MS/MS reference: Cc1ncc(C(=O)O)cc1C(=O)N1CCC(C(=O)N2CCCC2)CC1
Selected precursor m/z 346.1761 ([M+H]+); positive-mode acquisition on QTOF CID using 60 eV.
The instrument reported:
Strong, > 30 %: 108.0447	136.0397	164.0343
Medium, 5–30 %: 72.0808	80.0494	82.0653	84.0808	92.0499	112.0757	118.0290	120.0445	166.0498
Ion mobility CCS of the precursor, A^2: 185.2
